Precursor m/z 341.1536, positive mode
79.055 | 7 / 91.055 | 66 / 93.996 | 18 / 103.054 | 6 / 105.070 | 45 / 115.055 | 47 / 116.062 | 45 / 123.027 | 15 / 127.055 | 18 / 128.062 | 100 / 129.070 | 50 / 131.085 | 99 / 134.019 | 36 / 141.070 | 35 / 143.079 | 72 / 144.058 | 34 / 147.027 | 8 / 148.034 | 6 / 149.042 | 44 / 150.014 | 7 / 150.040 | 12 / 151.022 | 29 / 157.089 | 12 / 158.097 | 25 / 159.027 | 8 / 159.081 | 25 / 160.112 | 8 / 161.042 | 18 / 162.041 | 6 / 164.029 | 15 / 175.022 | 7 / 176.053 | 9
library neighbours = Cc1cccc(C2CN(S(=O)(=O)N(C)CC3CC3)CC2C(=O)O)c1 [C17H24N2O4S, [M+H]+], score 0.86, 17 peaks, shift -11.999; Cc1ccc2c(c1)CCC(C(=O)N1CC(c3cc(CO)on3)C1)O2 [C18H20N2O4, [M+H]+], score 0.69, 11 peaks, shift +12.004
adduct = [M+H]+
formula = C16H24N2O4S
fragments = 131.085 C10H11+, 129.070 C10H9+, 128.062 C10H8+, 115.055 C9H7+, 91.055 C7H7+
diagnostic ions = 91.055 = benzyl/tropylium
groups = carboxylic acid, sulfonamide, benzene ring, pyrrolidine
smiles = Cc1ccc(C2CN(S(=O)(=O)N(C)C(C)C)CC2C(=O)O)cc1
instrument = Bruker timsTOF Pro 2
collision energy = 60 eV
ccs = 177.0
